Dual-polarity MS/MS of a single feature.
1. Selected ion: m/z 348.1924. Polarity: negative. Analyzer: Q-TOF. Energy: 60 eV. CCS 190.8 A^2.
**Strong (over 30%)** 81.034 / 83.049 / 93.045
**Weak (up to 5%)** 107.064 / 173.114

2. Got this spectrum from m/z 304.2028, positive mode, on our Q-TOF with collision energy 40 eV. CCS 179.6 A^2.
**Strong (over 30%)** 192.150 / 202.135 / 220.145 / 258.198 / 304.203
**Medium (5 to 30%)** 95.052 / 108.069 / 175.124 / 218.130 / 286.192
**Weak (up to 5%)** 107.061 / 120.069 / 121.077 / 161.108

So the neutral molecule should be 303.1942 from 348.1924 as [M+HCOO]-; 303.1955 from 304.2028 as [M+H]+.
1. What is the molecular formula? C17H25N3O2
2. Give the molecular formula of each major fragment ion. from the [M+HCOO]- precursor, 93.045 C5H5N2-; 83.049 C5H7O-; 81.034 C5H5O-
3. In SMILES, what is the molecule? O=C(NCC1CCN(c2ccncc2)CC1)C1(O)CCCC1
